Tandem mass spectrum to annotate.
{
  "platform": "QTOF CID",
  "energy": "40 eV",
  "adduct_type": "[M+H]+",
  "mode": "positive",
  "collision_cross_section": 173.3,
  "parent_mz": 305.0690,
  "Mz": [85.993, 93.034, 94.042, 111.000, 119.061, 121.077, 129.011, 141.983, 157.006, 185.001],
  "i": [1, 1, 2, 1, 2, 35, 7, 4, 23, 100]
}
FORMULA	C15H13ClN2O3
SMILES	COc1cc(C(=O)N2CCc3cnccc32)cc(Cl)c1O
